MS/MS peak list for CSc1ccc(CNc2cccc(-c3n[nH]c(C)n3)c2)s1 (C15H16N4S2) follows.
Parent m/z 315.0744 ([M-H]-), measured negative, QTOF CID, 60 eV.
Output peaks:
90.035|41.2,102.035|12.0,115.030|4.0,
116.049|3.3,117.047|89.9,145.064|100.0,
171.067|11.9,172.076|70.9
CCS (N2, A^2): 177.4
